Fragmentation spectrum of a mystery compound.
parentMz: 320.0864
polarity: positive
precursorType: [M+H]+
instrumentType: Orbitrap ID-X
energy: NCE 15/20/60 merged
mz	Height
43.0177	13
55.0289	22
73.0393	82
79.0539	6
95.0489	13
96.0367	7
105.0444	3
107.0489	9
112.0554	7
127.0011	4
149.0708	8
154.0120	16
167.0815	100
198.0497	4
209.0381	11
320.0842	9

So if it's [M+H]+, the molecule itself is 320.0864 - 1.0073 = 319.0791 Da.
Taking C15H14FN3O2S from the 33 candidates at 5 ppm (+0.1 ppm error, RDBE 10).
Product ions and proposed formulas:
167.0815 C8H11N2O2+, loss of C7H4FNS
154.0120 C7H5FNS+, loss of C8H10N2O2
95.0489 C6H7O+, loss of C9H8FN3OS
73.0393 C2H5N2O+, loss of C13H10FNOS
55.0289 C2H3N2+, loss of C13H12FNO2S
Explained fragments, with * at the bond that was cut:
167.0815 *NNC(=O)COc1ccccc1
154.0120 *C(=S)Nc1ccc(F)cc1
95.0489 *Oc1ccccc1
73.0393 *CC(=O)NN*
On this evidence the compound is N-(4-fluorophenyl)-2-(phenoxyacetyl)hydrazinecarbothioamide (C15H14FN3O2S), SMILES O=C(COc1ccccc1)NNC(=S)Nc1ccc(F)cc1.
